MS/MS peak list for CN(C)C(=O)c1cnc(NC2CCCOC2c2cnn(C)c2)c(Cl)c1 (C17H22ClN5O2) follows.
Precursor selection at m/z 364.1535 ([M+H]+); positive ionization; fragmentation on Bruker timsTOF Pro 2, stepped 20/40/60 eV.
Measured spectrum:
m/z:
83.049, 83.061, 95.061, 109.077, 121.077, 123.055, 127.007, 137.071, 155.001, 157.016, 165.103, 200.059, 282.101, 319.096, 364.154
Rel. Int.:
24, 46, 494, 109, 30, 28, 45, 168, 272, 39, 999, 129, 64, 348, 555
ion:
C5H7O+, C4H7N2+, C5H7N2+, C6H9N2+, -, C6H7N2O+, C5H4ClN2+, C7H9N2O+, C6H4ClN2O+, C6H6ClN2O+, C9H13N2O+, C8H11ClN3O+, C13H17ClN3O2+, C15H16ClN4O2+, C17H23ClN5O2+
